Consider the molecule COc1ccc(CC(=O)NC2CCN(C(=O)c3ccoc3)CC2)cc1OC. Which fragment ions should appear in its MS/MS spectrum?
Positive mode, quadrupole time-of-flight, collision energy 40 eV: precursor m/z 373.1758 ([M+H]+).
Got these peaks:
{"moz": [84.0807,95.0129,107.0493,108.0570,124.0394,151.0757,178.0866,195.1132],
 "RelativeIntensity": [3,88,3,2,9,100,64,10],
 "ann": ["C5H10N+","C5H3O2+","C7H7O+","C7H8O+","C6H6NO2+","C9H11O2+","C10H12NO2+","C10H15N2O2+"]}
